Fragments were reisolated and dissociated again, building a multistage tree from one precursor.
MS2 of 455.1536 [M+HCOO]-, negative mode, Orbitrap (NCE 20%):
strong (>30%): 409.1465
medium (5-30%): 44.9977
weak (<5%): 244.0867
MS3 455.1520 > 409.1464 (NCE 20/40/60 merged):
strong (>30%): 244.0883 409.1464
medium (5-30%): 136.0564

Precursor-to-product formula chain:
C23H21F2N4O4- -(CH2O2)-> C22H19F2N4O2-
formula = C22H20F2N4O2
class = Diazines / Pyrimidines and pyrimidine derivatives
smiles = Cc1cc(CNC(=O)c2cc(C(=O)NCc3ccc(F)c(C)c3)ncn2)ccc1F
